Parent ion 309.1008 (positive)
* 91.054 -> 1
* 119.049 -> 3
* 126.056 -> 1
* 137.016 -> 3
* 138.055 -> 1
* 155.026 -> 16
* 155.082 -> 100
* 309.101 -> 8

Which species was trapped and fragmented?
[M+H]+
Mass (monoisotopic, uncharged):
308.0928
Based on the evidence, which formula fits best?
C15H17ClN2O3
Note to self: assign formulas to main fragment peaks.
155.082 C7H11N2O2+; 155.026 C8H8ClO+
What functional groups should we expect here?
alcohol; secondary amine; benzene ring; aryl chloride
Can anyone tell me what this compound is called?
2-(3-chlorophenyl)-2-[({4H,6H,7H-pyrano[3,4-d][1,2]oxazol-3-yl}methyl)amino]ethan-1-ol
Elucidated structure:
OCC(NCc1noc2c1COCC2)c1cccc(Cl)c1
Instrument:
Bruker timsTOF Pro 2
Collision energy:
20 eV
CCS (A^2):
175.1
